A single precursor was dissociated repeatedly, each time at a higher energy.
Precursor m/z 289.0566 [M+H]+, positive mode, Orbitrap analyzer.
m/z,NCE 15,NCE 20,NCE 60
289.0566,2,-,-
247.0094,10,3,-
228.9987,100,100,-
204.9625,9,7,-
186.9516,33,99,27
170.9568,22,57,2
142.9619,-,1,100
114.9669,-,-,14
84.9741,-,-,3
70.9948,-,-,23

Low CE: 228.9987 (C9H9O3S2+) most intense. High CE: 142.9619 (C5H3OS2+) most intense.
FORMULA	C12H16O4S2
CLASS	Carboxylic acids and derivatives / Dicarboxylic acids and derivatives
SMILES	CC(C)OC(=O)C(C(=O)OC(C)C)=C1SC=CS1
NAME	malotilate
